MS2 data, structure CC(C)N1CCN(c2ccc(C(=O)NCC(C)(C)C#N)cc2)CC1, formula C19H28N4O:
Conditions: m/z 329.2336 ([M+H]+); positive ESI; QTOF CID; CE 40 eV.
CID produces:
strong (>30%): 244.1449 189.1027 120.0810 163.1234 146.0604 287.1869
medium (5-30%): 329.2345 98.0601 86.0960 161.1078 119.0732 256.1440 175.0867 231.1503 285.1704
weak (<5%): 118.0656 162.1145 204.1619 146.0961 327.2180
CCS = 198.5
